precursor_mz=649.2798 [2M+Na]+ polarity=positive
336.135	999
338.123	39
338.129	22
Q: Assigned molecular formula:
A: C14H23N3O3S
Q: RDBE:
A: 5
Q: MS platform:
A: Bruker timsTOF Pro 2
Q: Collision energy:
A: 40 eV
Q: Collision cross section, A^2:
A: 243.6
